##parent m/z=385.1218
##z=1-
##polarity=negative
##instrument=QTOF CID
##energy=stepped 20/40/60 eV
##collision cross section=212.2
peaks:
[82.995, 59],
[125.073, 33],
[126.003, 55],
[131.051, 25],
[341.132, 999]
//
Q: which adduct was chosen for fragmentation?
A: [M-H]-
Q: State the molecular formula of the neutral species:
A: C20H22N2O4S
Q: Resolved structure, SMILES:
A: c1ccccc1CCC(=O)N1CCC(NC(=O)c2ccc(C(=O)O)s2)CC1
Q: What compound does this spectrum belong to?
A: 5-{[1-(3-phenylpropanoyl)piperidin-4-yl]carbamoyl}thiophene-2-carboxylic acid
